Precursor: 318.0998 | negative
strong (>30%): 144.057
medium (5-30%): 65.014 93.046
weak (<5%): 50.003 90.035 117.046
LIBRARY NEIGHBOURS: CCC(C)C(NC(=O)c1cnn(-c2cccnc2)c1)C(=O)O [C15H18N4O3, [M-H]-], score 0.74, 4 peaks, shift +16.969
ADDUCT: [M-H]-
FORMULA: C17H13N5O2
GROUPS: urea; benzene ring; pyridine
SMILES: Cc1nc2ccc(NC(=O)Nc3ccnc4cccnc34)cc2o1
INSTRUMENT: Orbitrap ID-X, MSn scans merged into one pseudo-MS2
COLLISION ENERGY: stepped or merged NCE 15/20/40/60
